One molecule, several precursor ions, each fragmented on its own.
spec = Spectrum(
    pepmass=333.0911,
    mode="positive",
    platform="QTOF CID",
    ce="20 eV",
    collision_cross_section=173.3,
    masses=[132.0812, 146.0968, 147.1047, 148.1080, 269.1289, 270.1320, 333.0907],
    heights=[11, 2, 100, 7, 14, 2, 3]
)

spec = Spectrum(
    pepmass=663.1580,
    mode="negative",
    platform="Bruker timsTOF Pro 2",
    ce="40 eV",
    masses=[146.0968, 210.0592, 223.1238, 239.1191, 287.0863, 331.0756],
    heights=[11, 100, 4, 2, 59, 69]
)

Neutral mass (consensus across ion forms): 332.0838 from 333.0911 as [M+H]+, 332.0826 from 663.1580 as [2M-H]-
FORMULA: C16H16N2O4S
FRAGMENTS: from the [M+H]+ precursor, 147.1047 C10H13N+; 132.0812 C9H10N+
SMILES: CC1(C)CN(S(=O)(=O)c2cc(C(=O)O)ccn2)c2ccccc21
